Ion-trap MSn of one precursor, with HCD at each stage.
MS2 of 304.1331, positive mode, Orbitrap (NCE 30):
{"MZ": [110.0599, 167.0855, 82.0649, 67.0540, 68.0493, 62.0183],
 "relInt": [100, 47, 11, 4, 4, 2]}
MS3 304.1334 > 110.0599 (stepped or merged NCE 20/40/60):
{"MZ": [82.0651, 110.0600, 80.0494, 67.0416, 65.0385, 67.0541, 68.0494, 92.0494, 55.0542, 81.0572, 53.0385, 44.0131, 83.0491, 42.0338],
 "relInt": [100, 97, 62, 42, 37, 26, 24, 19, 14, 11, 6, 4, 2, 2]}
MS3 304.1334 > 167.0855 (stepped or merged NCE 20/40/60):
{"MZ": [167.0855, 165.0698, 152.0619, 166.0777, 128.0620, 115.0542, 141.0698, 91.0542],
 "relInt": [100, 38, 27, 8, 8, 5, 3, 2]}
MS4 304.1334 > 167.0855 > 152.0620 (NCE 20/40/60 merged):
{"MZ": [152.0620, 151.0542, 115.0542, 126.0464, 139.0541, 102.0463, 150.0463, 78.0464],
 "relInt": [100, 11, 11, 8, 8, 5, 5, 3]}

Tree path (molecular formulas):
C20H18NO2+ -(C14H10O)-> C6H8NO+
C20H18NO2+ -(C7H7NO2)-> C13H11+ -(CH3)-> C12H8+
Adduct	[M+H-H2O]+
Formula	C20H19NO3
Smiles	O=C(Cc1ccc(-c2ccccc2)cc1)NCC(O)c1ccoc1
